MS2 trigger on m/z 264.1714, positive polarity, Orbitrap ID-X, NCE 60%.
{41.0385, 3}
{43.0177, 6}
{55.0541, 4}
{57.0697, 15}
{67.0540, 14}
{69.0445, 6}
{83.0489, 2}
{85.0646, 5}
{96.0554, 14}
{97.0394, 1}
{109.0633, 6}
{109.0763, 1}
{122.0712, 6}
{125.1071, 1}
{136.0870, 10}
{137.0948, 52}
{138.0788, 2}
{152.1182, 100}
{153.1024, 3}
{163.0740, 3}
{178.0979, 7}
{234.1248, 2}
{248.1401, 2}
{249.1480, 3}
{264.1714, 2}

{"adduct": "[M+H]+", "candidate_formulas": "C7H21N9S (+0.2 ppm), C11H22FN3O3 (-1.5 ppm), C14H21N3O2 (+2.8 ppm), C13H26ClNO2 (-4.1 ppm); 5 CHNOPSFCl formulas within 5 ppm", "formula": "C14H21N3O2", "diagnostic_ions": "57.0697 = butyl cation", "smiles": "O1CCC(C(=O)Nc2cnc(C(C)(C)C)nc2)CC1"}
